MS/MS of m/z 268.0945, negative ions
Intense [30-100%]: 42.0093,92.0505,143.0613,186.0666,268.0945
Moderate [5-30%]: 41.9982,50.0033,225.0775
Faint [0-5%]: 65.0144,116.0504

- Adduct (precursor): [M-H]-
- Proposed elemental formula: C12H11N7O
- Rings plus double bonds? 11
- Compound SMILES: O=C(NCc1nn[nH]n1)c1ccn(-c2ccccc2)n1
- Instrument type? Orbitrap ID-X, MSn scans merged into one pseudo-MS2
- CE: merged NCE 20/30/40/60
